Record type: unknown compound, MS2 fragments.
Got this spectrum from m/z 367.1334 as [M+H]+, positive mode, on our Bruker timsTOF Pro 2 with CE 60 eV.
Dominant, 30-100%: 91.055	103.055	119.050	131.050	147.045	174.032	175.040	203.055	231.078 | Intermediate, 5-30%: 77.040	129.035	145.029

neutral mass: 366.1249
precursor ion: C17H23N2O5S+
fragments: 175.040 C10H7O3+; 147.045 C9H7O2+; 145.029 C9H5O2+; 131.050 C9H7O+; 129.035 C9H5O+; 103.055 C8H7+; 77.040 C6H5+
diagnostic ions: 77.040 = phenyl
formula: C17H22N2O5S
smiles: CCOC(=O)c1oc2ccc(S(=O)(=O)N3CCCC(N)C3)cc2c1C
